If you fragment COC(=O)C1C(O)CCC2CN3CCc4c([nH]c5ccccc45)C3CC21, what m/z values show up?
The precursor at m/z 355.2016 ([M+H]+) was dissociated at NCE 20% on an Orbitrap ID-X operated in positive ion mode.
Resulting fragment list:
abundant (30-100%): 355.2014
less abundant (5-30%): 212.1282 144.0808
low abundance (0-5%): 224.1286
